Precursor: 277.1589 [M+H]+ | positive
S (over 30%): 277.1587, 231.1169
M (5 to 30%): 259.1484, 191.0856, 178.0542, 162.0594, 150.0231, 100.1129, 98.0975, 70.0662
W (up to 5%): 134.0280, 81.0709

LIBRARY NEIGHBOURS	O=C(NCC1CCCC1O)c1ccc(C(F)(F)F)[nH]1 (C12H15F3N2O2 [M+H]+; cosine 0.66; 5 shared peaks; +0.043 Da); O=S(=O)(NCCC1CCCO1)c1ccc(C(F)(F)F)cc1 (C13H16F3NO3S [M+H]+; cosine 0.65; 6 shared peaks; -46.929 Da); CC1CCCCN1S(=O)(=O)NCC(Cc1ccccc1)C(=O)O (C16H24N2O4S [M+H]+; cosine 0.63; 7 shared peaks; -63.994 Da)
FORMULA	C12H24N2O3S
FRAGMENTS	259.1484 C12H23N2O2S+, 231.1169 C10H19N2O2S+, 191.0856 C7H15N2O2S+, 178.0542 C6H12NO3S+, 162.0594 C6H12NO2S+, 150.0231 C4H8NO3S+, 100.1129 C6H14N+, 98.0975 C6H12N+
SMILES	O=S(=O)(N1CCCCCC1)N1CCCC1CCO
INSTRUMENT	Bruker timsTOF Pro 2
COLLISION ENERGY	20/40/60 eV combined
CCS	157.6
